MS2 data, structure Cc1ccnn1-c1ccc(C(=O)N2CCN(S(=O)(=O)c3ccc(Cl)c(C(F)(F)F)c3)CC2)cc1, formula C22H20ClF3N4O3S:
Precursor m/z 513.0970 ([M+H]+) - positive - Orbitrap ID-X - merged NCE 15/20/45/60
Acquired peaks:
56.050 8
85.076 15
130.065 5
134.060 6
157.076 20
158.084 81
172.100 6
178.987 7
185.071 100
190.074 7
206.994 9
513.097 13
